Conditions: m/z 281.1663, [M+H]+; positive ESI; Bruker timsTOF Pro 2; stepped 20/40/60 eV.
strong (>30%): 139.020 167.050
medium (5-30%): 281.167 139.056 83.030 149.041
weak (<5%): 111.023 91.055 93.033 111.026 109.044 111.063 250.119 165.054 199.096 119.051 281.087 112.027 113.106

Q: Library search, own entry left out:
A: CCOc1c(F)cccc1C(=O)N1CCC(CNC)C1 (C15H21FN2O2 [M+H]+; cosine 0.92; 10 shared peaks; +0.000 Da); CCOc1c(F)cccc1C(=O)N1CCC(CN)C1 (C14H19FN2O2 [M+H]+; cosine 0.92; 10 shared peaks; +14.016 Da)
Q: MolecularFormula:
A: C15H21FN2O2
Q: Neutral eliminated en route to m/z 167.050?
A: C6H14N2
Q: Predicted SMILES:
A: CCOc1c(F)cccc1C(=O)N1CCC(NC)CC1
